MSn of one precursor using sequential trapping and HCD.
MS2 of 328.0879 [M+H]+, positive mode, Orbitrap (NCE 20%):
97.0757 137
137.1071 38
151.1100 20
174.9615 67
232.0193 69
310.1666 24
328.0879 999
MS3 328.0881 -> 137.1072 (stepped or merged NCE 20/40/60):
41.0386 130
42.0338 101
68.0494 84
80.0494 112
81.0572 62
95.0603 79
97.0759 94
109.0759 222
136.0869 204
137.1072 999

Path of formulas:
C14H19ClN3O2S+ -(C6H6ClNO2S)-> C8H13N2+
Formula	C14H18ClN3O2S
Smiles	Cc1cc(C)n(CC(C)NS(=O)(=O)c2ccc(Cl)cc2)n1
